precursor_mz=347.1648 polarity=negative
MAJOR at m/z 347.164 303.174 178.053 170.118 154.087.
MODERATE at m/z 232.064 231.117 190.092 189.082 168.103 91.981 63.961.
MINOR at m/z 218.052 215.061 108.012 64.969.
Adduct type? [M-H]-. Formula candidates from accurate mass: C13H22F2N6O3 (-0.2 ppm), C15H28N2O5S (+0.5 ppm), C16H24N6OS (-3.3 ppm), C17H30Cl2N2O (-4.1 ppm), C11H22ClFN10 (+5.5 ppm); 52 CHNOPSFCl formulas within 10 ppm. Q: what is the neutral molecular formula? C15H28N2O5S. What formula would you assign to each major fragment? 303.174 C14H27N2O3S-, 231.117 C10H19N2O2S-, 190.092 C8H16NO2S-, 178.053 C6H12NO3S-, 170.118 C9H16NO2-, 168.103 C9H14NO2-, 154.087 C8H12NO2-, 91.981 CH2NO2S-. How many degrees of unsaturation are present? 3. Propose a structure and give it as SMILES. CC1(C)CN(S(=O)(=O)N2CCCC(C(C)(C)C(=O)O)C2)CCO1. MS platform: Bruker timsTOF Pro 2. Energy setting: 40 eV. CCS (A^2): 200.6.
